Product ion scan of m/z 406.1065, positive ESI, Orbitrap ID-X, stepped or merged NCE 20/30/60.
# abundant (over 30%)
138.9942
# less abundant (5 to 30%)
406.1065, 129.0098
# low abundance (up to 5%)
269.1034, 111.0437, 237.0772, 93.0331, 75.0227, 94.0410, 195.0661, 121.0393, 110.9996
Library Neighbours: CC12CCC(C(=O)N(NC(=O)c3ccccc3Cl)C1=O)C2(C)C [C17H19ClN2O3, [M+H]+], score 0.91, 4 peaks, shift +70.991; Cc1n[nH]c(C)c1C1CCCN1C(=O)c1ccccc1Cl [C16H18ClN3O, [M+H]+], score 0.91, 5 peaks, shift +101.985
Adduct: [M+H]+
Neutral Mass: 405.0993
Formula: C21H16ClN5O2
Precursor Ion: C21H17ClN5O2+
Fragments: 269.1034 C14H13N4O2+, 138.9942 C7H4ClO+
Groups: amide, methoxy, nitrile, benzene ring, aryl chloride
Smiles: COCCn1c(NC(=O)c2ccccc2Cl)c(C#N)c2nc3ccccc3nc21
